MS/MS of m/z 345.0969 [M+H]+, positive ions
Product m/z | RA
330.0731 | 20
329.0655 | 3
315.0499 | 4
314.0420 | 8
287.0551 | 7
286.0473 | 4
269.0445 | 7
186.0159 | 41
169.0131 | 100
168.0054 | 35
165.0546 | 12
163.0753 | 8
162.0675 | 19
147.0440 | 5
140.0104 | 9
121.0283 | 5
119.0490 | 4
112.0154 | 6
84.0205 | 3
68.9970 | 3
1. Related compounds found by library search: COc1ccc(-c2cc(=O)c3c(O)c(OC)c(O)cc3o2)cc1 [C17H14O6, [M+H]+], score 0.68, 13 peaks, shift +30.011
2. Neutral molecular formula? C18H16O7
3. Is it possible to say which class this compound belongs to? O-methylated flavonoids
4. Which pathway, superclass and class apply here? Shikimates and Phenylpropanoids / Flavonoids
5. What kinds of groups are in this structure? phenol; methoxy; benzene ring
6. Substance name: Eupatilin
7. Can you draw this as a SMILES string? COc1ccc(-c2cc(=O)c3c(O)c(OC)c(O)cc3o2)cc1OC
8. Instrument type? Orbitrap ID-X
9. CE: NCE 60
